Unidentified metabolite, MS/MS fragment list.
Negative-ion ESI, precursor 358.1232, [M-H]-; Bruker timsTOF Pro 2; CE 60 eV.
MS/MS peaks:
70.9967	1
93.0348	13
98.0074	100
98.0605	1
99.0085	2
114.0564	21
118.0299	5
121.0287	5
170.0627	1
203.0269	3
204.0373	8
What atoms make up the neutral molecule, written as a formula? C18H21N3O3S
Structure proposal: Cc1csc(C(C)NC(=O)C2CCCN2C(=O)c2ccccc2O)n1
Which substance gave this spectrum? 1-(2-hydroxybenzoyl)-N-[1-(4-methyl-1,3-thiazol-2-yl)ethyl]pyrrolidine-2-carboxamide
